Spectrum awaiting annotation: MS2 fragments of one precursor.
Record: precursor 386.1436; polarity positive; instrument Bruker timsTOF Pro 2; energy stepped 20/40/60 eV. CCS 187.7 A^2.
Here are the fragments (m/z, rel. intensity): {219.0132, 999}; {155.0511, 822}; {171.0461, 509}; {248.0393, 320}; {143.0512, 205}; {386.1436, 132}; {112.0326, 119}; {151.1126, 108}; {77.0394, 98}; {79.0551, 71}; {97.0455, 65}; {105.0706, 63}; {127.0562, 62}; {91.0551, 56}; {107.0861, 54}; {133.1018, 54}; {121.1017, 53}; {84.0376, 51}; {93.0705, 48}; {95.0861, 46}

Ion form [M+H]+; neutral M computed as 386.1436 - 1.0073 = 385.1363.
My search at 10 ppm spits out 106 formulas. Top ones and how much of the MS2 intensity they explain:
C11H24FN7O3S2 -0.7 ppm, 100%
C17H22F2N3O3P -0.9 ppm, 100%
C18H24FNO5S +1.0 ppm, 100%
C19H17F2N5O2 +3.4 ppm, 100%
In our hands C18H24FNO5S and C19H17F2N5O2 covered the product ions equally; we went with C18H24FNO5S (+1.0 ppm, RDBE 7).
Assign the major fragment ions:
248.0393 C9H11FNO4S+, loss of C9H14O
219.0132 C8H8FO4S+, loss of C10H17NO
155.0511 C8H8FO2+, loss of C10H17NO3S
143.0512 C7H8FO2+, loss of C11H17NO3S
127.0562 C7H8FO+, loss of C11H17NO4S
112.0326 C6H5FO+, loss of C12H20NO4S
97.0455 C6H6F+, loss of C12H19NO5S
The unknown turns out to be 1-cyclopropyl-2-(2-fluoro-4,5-dimethoxybenzenesulfonyl)-7-oxa-2-azaspiro[3.5]nonane; its formula is C18H24FNO5S and its SMILES is COc1cc(F)c(S(=O)(=O)N2CC3(CCOCC3)C2C2CC2)cc1OC.
Why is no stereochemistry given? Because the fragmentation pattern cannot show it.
